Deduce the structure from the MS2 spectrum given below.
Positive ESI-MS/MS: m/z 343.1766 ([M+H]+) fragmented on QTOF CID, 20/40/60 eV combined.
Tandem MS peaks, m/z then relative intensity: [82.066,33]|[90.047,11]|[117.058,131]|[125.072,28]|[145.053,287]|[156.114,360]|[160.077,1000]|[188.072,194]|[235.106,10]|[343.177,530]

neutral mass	342.1692
precursor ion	C18H23N4O3+
fragments	188.072 C11H10NO2+, 160.077 C10H10NO+, 156.114 C7H14N3O+, 117.058 C8H7N+, 82.066 C5H8N+
formula	C18H22N4O3
rdbe	10
groups	amide, methoxy, urea, benzene ring, indole, piperidine
smiles	COc1ccc2[nH]cc(CC(=O)N3CCC4C(C3)NC(=O)N4C)c2c1
